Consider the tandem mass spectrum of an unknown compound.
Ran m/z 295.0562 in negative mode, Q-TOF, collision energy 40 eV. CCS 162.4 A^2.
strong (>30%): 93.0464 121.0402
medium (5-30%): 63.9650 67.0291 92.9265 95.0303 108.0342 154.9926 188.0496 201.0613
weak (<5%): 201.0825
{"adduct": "[M-H]-", "formula": "C13H13FN2O3S", "smiles": "COc1cccnc1NS(=O)(=O)Cc1cccc(F)c1"}
